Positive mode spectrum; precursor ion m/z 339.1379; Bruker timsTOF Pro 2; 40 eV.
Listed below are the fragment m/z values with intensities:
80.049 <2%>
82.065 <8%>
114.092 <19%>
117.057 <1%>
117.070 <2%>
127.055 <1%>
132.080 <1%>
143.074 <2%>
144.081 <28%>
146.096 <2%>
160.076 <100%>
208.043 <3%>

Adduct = [M+H]+
Formula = C16H22N2O4S
Smiles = COC1CC(CO)N(S(=O)(=O)c2c(C)n(C)c3ccccc23)C1
